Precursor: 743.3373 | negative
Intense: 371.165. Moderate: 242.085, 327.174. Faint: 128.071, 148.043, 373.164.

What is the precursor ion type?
[2M-H]-
Monoisotopic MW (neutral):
372.1719
What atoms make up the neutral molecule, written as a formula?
C17H28N2O5S
What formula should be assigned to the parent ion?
C34H55N4O10S2-
Main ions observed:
371.165 C17H27N2O5S-, 327.174 C16H27N2O3S-, 242.085 C11H16NO3S-, 128.071 C6H10NO2-
Report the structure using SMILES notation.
O=C(O)C1CCCN(S(=O)(=O)C2CCCN(C(=O)C3CCCC3)C2)C1
Instrument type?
Bruker timsTOF Pro 2
Which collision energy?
stepped 20/40/60 eV
CCS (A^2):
255.0
